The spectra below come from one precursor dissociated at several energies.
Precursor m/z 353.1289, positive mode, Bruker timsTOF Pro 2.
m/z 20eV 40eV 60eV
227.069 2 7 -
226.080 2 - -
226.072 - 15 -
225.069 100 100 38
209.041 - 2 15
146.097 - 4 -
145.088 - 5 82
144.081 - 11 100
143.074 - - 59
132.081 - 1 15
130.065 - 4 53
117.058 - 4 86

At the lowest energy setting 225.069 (C10H13N2O2S+) is the base peak; at the highest, 144.081 (C10H10N+) is.
Fragmented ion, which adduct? [M+H]+. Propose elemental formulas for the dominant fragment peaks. 225.069 C10H13N2O2S+; 145.088 C10H11N+; 144.081 C10H10N+; 143.074 C10H9N+; 132.081 C9H10N+; 130.065 C9H8N+. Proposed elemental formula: C15H20N4O4S. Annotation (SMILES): COCCc1noc(CN2CCCc3ccc(S(N)(=O)=O)cc32)n1.
